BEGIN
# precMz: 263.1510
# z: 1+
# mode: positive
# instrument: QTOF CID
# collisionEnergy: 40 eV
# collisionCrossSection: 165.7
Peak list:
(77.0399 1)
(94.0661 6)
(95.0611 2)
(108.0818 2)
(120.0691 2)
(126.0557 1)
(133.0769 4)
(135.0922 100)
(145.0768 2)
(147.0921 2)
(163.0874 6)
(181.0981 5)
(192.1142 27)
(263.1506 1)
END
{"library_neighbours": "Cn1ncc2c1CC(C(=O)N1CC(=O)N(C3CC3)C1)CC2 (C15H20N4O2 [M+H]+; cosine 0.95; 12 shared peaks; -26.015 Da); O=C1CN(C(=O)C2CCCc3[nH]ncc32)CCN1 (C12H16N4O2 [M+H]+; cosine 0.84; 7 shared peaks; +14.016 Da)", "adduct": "[M+H]+", "formula": "C13H18N4O2", "fragments": "192.1142 C10H14N3O+, 163.0874 C9H11N2O+, 135.0922 C8H11N2+", "rdbe": "7", "smiles": "CN1CN(C(=O)C2CCc3cnn(C)c3C2)CC1=O", "name": "3-methyl-1-(1-methyl-4,5,6,7-tetrahydro-1H-indazole-6-carbonyl)imidazolidin-4-one"}
